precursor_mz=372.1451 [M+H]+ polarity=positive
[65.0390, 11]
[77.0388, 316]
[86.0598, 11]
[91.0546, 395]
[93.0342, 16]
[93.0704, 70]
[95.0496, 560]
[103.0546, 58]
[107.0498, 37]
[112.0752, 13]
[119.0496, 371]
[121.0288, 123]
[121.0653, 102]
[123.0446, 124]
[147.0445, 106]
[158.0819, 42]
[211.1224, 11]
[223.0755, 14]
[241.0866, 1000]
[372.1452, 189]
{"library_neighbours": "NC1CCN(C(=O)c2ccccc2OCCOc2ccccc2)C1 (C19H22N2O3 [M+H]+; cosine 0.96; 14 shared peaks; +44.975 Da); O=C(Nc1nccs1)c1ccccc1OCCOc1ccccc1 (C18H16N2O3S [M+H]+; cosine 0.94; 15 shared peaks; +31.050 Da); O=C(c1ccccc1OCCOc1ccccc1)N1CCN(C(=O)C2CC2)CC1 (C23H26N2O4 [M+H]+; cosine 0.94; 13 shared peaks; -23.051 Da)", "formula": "C20H21NO6", "smiles": "O=C(O)C1CN(C(=O)c2ccccc2OCCOc2ccccc2)CCO1", "instrument": "Bruker timsTOF Pro 2", "collision_energy": "stepped 20/40/60 eV", "ccs": "184.5"}
